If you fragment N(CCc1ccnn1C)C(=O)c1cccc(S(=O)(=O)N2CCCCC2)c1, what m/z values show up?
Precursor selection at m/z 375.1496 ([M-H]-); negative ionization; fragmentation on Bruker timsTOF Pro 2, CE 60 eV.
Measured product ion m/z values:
148.0436(1.00) (C5H10NO2S-)
63.9628(0.29) (O2S-)
64.9713(0.19) (HO2S-)
132.0452(0.07) (C8H6NO-)
102.0321(0.03)
131.0374(0.02)
132.0488(0.02) (C5H10NOS-)
